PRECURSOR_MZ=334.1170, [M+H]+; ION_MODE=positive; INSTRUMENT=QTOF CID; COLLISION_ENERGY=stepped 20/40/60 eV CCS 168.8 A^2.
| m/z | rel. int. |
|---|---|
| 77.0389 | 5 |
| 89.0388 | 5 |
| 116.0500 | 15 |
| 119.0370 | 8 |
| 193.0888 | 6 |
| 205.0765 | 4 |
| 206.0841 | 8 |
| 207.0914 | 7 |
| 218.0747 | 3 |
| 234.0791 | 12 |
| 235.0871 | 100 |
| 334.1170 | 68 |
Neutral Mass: 333.1089
Candidate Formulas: C10H23NO9S (+1.1 ppm), C13H20ClN3O5 (+1.7 ppm), C17H14F3N3O (+2.5 ppm), C7H15F4N9S (-3.0 ppm), C19H15N3O3 (-4.9 ppm); 67 CHNOPSFCl formulas within 10 ppm
Formula: C17H14F3N3O
Groups: amide; aniline nitrogen; nitrile; benzene ring; trifluoromethyl
Smiles: N#Cc1ccccc1CNc1ccccc1C(=O)NCC(F)(F)F
